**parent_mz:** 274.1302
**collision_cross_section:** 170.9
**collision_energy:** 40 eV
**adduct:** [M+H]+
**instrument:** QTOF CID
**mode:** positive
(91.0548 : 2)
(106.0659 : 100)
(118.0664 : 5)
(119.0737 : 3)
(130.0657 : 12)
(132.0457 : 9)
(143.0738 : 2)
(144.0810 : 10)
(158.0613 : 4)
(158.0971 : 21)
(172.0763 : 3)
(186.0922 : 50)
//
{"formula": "C13H15N5O2", "smiles": "O=C(Nc1ccc(Cc2nnn[nH]2)cc1)C1(O)CCC1", "name": "1-hydroxy-N-{4-[(1H-1,2,3,4-tetrazol-5-yl)methyl]phenyl}cyclobutane-1-carboxamide"}
